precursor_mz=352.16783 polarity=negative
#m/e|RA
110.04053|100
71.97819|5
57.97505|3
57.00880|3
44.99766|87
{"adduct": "[M+HCOO]-", "candidate_formulas": "C16H22FN3O2 (+0.1 ppm), C17H26NO2P (-1.6 ppm), C19H21N3O (+3.8 ppm); 8 CHNOPSFCl formulas within 5 ppm", "formula": "C16H22FN3O2", "fragments": "110.04053 C6H5FN-, 57.00880 CHN2O-", "instrument": "Orbitrap ID-X", "collision_energy": "60% (normalized)"}
